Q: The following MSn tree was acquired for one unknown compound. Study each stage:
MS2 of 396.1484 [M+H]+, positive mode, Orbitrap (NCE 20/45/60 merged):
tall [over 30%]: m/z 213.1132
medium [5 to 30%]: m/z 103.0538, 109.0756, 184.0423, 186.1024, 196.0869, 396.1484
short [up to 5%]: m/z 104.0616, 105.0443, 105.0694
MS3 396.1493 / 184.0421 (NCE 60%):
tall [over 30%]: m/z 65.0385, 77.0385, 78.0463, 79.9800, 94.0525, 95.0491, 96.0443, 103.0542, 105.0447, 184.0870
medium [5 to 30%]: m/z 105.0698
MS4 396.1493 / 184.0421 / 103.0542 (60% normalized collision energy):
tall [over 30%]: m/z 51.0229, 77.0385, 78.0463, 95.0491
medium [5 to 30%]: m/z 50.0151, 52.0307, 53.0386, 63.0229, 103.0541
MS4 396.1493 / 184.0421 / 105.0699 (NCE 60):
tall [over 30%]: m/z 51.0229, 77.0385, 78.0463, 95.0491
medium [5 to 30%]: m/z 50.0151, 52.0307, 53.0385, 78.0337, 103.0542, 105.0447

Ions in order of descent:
C20H22N5O2S+, minus C12H12N4 gives C8H10NO2S+, minus H3NO2S gives C8H7+
C20H22N5O2S+, minus C12H12N4 gives C8H10NO2S+, minus HNO2S gives C8H9+
Which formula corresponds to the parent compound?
C20H21N5O2S
Structure, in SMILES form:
CC(Nc1nc(-c2cccnc2)nc2c1CCC2)c1cccc(S(N)(=O)=O)c1
